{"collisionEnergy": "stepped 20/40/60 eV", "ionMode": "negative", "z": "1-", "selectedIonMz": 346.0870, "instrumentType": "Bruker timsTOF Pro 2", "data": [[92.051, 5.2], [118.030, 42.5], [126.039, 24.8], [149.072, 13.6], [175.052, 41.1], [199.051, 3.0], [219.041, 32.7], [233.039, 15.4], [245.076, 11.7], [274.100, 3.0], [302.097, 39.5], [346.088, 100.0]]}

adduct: [M-H]-
candidate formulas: C16H17N3O4S (+0.9 ppm), C8H17Cl2F2N9 (-2.7 ppm), C12H24F2NO2PS2 (-3.3 ppm), C18H19Cl2N3 (-3.8 ppm), C9H22N3O7PS (+7.7 ppm); 85 CHNOPSFCl formulas within 10 ppm
formula: C16H17N3O4S
neutral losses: CO2 (carbon dioxide) to 302.097
smiles: CC(C)c1ncc(C(=O)Nc2ccc(C(=O)NCC(=O)O)cc2)s1
